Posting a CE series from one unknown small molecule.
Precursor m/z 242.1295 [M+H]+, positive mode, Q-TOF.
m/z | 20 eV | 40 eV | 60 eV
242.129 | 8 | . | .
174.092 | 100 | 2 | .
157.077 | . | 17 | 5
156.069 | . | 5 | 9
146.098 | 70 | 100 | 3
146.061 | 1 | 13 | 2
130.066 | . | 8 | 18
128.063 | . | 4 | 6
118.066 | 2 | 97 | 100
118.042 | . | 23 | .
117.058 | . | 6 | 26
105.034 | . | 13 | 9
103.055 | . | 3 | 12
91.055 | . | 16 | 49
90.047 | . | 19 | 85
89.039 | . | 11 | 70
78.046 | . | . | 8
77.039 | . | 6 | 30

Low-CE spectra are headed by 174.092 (C11H12NO+); high-CE spectra are headed by 118.066 (C8H8N+).
1. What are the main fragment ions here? 174.092 C11H12NO+; 157.077 C10H9N2+; 146.098 C10H12N+; 146.061 C9H8NO+; 130.066 C9H8N+; 118.066 C8H8N+; 117.058 C8H7N+; 105.034 C7H5O+
2. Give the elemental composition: C14H15N3O
3. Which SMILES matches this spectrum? O=C(c1ccc(Cn2cccn2)cc1)N1CCC1
